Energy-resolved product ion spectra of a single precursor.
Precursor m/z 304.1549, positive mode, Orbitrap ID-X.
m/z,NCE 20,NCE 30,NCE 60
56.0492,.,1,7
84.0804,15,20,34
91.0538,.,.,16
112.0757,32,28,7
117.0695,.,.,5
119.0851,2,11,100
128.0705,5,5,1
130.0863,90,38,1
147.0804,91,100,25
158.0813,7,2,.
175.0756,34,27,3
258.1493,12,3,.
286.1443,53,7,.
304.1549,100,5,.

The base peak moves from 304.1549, C17H22NO4+, at the lowest energy to 119.0851, C9H11+, at the highest.
Adduct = [M+H]+
Fragments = 286.1443 C17H20NO3+; 258.1493 C16H20NO2+; 175.0756 C11H11O2+; 147.0804 C10H11O+; 130.0863 C6H12NO2+; 119.0851 C9H11+; 112.0757 C6H10NO+; 91.0538 C7H7+
Formula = C17H21NO4
Smiles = Cc1cc2c(cc1C)OC(C(=O)N1CCCC(C(=O)O)C1)C2
